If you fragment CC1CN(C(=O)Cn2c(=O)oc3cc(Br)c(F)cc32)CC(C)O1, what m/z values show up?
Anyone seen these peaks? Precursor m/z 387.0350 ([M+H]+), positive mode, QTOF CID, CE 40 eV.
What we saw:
strong (>30%): 199.951 [C7H4BrFN+] 243.941 [C8H4BrFNO2+]
medium (5-30%): 98.097 [C6H12N+] 121.033 [C7H4FN+] 172.940 200.949
